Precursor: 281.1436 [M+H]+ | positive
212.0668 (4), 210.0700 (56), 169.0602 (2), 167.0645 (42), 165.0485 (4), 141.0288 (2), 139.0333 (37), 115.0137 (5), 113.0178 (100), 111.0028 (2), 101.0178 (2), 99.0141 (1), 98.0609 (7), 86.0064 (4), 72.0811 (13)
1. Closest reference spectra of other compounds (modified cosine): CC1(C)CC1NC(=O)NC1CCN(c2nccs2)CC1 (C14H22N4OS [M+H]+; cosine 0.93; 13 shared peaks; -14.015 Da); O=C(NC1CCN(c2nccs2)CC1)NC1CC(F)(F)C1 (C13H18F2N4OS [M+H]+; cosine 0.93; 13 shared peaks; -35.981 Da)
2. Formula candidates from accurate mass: C13H26ClO2P (+1.5 ppm), C13H20N4OS (+1.9 ppm), C10H18F6N2 (-3.9 ppm); 18 CHNOPSFCl formulas within 10 ppm
3. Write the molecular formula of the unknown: C13H20N4OS
4. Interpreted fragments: 210.0700 C9H12N3OS+; 167.0645 C8H11N2S+; 113.0178 C4H5N2S+
5. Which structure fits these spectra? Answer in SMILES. CN(C(=O)NC1CCN(c2nccs2)CC1)C1CC1
6. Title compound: 3-cyclopropyl-3-methyl-1-[1-(1,3-thiazol-2-yl)piperidin-4-yl]urea
7. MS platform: Bruker timsTOF Pro 2
8. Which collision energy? 40 eV
9. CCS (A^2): 164.2
